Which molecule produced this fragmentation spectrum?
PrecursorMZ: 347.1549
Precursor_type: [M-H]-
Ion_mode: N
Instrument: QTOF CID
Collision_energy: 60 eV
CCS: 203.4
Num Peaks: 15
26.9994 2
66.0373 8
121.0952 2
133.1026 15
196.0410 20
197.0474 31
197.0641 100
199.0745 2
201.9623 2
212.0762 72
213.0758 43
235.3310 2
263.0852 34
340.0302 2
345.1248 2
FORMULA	C17H24N4O2S
SMILES	CC(C)(C)c1ccc(S(=O)(=O)NCc2cn(C3CCC3)nn2)cc1
NAME	4-tert-butyl-N-[(1-cyclobutyl-1H-1,2,3-triazol-4-yl)methyl]benzene-1-sulfonamide
